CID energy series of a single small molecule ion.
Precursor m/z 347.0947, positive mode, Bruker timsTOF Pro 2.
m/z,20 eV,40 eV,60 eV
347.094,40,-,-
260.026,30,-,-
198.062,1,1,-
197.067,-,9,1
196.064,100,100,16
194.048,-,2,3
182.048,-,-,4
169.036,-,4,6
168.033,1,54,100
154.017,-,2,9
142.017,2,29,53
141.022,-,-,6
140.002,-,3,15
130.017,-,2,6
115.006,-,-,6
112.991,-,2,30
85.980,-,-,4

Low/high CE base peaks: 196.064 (C9H11ClN3+) / 168.033 (C7H7ClN3+).
1. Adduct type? [M+H]+
2. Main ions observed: 260.026 C9H11ClN3O2S+, 196.064 C9H11ClN3+, 168.033 C7H7ClN3+, 142.017 C5H5ClN3+, 140.002 C5H3ClN3+, 112.991 C4H2ClN2+
3. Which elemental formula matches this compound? C13H19ClN4O3S
4. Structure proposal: O=S(=O)(C1CCCN(c2ncc(Cl)cn2)C1)N1CCOCC1
